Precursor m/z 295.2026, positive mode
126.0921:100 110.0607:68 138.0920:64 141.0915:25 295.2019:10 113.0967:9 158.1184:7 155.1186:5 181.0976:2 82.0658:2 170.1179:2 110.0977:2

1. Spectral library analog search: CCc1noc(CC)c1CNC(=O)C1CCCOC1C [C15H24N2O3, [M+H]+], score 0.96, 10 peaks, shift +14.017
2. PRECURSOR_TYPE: [M+H]+
3. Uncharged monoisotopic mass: 294.1943
4. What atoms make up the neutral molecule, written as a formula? C16H26N2O3
5. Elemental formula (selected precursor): C16H27N2O3+
6. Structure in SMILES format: CCc1noc(CC)c1CNC(=O)C1CCCOC1CC
7. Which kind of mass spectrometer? Bruker timsTOF Pro 2
8. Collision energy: 20 eV
9. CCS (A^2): 174.2
